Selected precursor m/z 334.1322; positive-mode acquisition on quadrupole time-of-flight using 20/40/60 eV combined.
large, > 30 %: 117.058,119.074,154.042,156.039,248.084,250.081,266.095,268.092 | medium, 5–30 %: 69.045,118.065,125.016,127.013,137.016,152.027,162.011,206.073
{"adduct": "[M+H]+", "formula": "C17H20ClN3O2", "smiles": "O=C(CC1(O)CCC1)NCC(c1ccc(Cl)cc1)n1ccnc1"}
